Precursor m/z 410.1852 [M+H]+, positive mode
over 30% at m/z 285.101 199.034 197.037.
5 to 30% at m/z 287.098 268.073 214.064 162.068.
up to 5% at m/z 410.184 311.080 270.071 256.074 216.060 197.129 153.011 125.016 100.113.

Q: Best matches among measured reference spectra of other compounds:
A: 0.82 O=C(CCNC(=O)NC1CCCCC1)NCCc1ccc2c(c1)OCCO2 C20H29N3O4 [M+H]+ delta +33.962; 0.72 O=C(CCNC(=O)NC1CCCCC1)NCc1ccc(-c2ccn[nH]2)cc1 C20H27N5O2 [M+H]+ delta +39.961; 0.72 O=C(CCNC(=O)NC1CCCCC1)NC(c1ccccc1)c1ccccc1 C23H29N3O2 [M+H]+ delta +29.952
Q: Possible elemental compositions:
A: C15H31ClF3N3O2S (+0.4 ppm), C14H31F3N3O3PS (+0.8 ppm), C20H28ClN3O4 (+2.7 ppm), C20H28ClF4NO (-4.0 ppm); 106 CHNOPSFCl formulas within 10 ppm
Q: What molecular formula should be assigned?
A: C20H28ClN3O4
Q: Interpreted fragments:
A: 285.101 C13H18ClN2O3+, 214.064 C10H13ClNO2+, 197.037 C10H10ClO2+
Q: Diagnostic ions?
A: 125.016 = chlorobenzyl
Q: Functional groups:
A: amide; urea; benzene ring; aryl chloride
Q: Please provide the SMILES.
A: O=C(CCNC(=O)NC1CCCCC1)NCCc1cc(Cl)c2c(c1)OCCO2
Q: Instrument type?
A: Bruker timsTOF Pro 2
Q: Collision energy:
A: stepped 20/40/60 eV
Q: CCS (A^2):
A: 194.2
